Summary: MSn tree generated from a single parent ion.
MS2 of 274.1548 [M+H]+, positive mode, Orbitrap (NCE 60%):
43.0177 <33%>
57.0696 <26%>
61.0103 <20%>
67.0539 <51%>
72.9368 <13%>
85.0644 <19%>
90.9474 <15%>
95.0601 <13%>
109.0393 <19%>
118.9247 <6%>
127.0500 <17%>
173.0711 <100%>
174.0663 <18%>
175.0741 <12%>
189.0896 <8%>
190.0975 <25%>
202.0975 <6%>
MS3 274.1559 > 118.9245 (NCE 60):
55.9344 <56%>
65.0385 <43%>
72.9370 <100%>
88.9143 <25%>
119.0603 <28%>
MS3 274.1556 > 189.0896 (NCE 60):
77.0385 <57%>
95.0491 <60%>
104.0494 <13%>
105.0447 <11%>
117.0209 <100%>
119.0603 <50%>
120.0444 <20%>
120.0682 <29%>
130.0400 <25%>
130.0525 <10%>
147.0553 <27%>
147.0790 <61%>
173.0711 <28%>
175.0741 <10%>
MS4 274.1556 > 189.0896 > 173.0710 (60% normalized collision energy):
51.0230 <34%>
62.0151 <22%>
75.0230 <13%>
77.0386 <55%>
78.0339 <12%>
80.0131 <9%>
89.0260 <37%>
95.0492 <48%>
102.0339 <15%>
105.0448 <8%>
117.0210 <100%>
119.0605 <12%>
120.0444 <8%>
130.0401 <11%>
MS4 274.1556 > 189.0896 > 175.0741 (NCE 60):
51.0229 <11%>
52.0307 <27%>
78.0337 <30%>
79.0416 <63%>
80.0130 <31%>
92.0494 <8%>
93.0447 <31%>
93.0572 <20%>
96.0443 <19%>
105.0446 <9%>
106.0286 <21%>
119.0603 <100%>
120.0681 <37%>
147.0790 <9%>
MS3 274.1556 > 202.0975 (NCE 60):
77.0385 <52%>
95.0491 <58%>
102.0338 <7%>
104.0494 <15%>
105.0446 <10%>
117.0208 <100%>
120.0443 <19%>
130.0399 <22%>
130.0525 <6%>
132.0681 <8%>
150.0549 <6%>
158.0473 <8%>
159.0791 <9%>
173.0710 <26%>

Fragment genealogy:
C15H20N3O2+ -(C5H9O)-> C10H11N3O+ -(H2N)-> C10H9N2O+
C15H20N3O2+ -(C5H9O)-> C10H11N3O+ -(CH2)-> C9H9N3O+
C15H20N3O2+ -(C4H8O)-> C11H12N3O+
{"formula": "C15H19N3O2", "smiles": "COc1ccc2nc(NCC3CCCO3)c(C)nc2c1"}
